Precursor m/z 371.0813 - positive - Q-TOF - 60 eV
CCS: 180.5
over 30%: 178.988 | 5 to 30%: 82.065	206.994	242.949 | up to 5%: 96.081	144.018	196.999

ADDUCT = [M+H]+
FORMULA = C14H18ClF3N2O2S
SMILES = CNCC1CCCN(S(=O)(=O)c2ccc(Cl)c(C(F)(F)F)c2)C1
